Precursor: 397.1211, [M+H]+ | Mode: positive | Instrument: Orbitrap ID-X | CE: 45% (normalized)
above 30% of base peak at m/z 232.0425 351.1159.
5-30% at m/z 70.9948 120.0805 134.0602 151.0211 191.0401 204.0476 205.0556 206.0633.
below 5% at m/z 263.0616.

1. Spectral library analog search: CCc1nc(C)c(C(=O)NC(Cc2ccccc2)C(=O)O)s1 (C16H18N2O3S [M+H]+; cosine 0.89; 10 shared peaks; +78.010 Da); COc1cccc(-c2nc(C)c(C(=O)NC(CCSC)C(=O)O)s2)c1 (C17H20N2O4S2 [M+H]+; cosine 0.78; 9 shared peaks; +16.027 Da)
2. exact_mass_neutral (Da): 396.1144
3. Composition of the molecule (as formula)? C21H20N2O4S
4. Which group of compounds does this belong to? Carboxylic acids and derivatives / Amino acids, peptides, and analogues
5. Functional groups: carboxylic acid, amide, methoxy, benzene ring, thiazole
6. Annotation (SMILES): COc1cccc(-c2nc(C)c(C(=O)NC(Cc3ccccc3)C(=O)O)s2)c1
7. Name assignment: EiM08-12838
